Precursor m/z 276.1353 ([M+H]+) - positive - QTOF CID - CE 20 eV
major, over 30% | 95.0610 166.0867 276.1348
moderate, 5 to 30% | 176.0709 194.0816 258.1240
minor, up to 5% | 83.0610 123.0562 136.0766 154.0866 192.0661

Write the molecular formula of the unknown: C14H17N3O3. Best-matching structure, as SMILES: COc1cc(NC(=O)Cn2cc(C)cn2)cc(OC)c1.
